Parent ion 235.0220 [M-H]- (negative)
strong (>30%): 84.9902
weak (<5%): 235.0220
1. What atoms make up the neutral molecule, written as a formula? C9H7F3O4
2. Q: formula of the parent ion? C9H6F3O4-
3. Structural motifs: carboxylic acid, methoxy, benzene ring, trifluoromethyl
4. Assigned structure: COc1ccc(OC(F)(F)F)c(C(=O)O)c1
5. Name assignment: 5-methoxy-2-(trifluoromethoxy)benzoic acid
6. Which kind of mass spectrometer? Orbitrap ID-X
7. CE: NCE 15
